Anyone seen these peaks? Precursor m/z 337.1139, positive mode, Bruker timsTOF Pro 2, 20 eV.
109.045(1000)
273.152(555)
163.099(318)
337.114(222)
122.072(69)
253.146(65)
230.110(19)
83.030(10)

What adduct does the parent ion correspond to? [M+H]+. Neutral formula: C15H17FN4O2S. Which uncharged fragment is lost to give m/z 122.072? C9H10FNO2S. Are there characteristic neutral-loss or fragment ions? 109.045 = fluorobenzyl. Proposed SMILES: O=S(=O)(Cc1ccc(F)cc1)N1CCN(c2ncccn2)CC1.
